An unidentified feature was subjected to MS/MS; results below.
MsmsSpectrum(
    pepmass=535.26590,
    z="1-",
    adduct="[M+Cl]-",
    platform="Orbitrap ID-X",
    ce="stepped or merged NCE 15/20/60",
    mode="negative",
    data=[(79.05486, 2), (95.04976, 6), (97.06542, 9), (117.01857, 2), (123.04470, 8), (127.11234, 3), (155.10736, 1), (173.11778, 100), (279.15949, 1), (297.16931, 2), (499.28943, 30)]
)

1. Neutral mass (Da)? 500.2985
2. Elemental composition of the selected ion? C26H44ClO9-
3. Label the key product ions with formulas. 499.28943 C26H43O9-; 173.11778 C9H17O3-; 127.11234 C8H15O-; 123.04470 C7H7O2-; 97.06542 C6H9O-; 95.04976 C6H7O-
4. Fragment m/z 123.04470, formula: C7H7O2-
5. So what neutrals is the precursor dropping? ClH (hydrogen chloride) to 499.28943
6. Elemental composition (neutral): C26H44O9
7. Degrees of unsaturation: 5
8. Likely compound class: Fatty acids and conjugates
9. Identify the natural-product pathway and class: Polyketides > Linear polyketides > Open-chain polyketides
10. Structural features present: carboxylic acid, ester, alcohol, epoxide, long alkyl chain
11. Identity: Mupirocin
12. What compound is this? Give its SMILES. CC(=CC(=O)OCCCCCCCCC(=O)O)CC1OCC(CC2OC2C(C)C(C)O)C(O)C1O
13. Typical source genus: Pseudomonas
